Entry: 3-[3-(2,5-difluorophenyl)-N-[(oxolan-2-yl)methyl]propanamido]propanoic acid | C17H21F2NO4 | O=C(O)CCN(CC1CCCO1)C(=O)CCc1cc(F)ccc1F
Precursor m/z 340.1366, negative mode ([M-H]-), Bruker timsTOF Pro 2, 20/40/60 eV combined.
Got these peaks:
# LARGE (>30%)
164.0515 / 172.0978 / 248.1089 / 340.1365
# MEDIUM (5-30%)
93.0137 / 113.0201 / 146.0409 / 148.0566 / 162.0360 / 268.1151
# SMALL (<5%)
121.0459 / 126.0343 / 134.0412
Ion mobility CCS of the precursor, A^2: 190.0
